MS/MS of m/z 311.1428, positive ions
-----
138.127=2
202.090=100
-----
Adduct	[M+H]+
Formula	C15H22N2O3S
Fragments	202.090 C9H16NO2S+
Groups	sulfonamide, pyridine, piperidine
Smiles	Cc1cnccc1OCC1CCN(S(=O)(=O)C2CC2)CC1
Instrument	Orbitrap ID-X
Collision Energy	20% (normalized)
